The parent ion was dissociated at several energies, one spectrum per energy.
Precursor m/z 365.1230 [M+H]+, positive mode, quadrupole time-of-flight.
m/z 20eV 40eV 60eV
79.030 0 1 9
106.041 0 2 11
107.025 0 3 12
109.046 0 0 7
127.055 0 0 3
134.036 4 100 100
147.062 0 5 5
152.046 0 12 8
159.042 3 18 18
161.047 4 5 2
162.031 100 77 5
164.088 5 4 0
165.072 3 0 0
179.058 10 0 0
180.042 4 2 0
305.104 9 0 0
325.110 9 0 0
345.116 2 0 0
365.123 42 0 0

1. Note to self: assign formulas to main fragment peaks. 179.058 C7H7N4O2+; 162.031 C7H4N3O2+; 159.042 C8H6F3+
2. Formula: C17H15F3N4O2
3. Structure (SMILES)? CC(Cc1ccccc1C(F)(F)F)NC(=O)c1ccc2[nH]c(=O)[nH]c2n1
